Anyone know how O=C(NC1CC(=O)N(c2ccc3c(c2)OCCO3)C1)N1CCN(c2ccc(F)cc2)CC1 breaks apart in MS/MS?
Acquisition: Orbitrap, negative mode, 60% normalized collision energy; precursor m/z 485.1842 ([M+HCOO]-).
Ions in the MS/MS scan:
s (> 30 %): 41.9980 [CNO-] / 44.9976 / 179.0979
m (5–30 %): 110.0403
w (≤ 5 %): 188.0341 / 216.0657 [C12H10NO3-] / 217.0616 [C11H9N2O3-]
